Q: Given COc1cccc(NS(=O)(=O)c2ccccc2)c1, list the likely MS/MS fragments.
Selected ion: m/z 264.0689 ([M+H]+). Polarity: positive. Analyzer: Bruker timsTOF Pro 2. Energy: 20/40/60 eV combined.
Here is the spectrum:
77.039 : 16 (C6H5+)
79.042 : 18 (C5H5N+)
92.049 : 3 (C6H6N+)
93.057 : 21 (C6H7N+)
94.065 : 31 (C6H8N+)
95.049 : 33 (C6H7O+)
107.037 : 12 (C6H5NO+)
122.060 : 43 (C7H8NO+)
123.068 : 100 (C7H9NO+)
138.055 : 7
139.061 : 4
264.069 : 11 (C13H14NO3S+)
CCS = 154.3
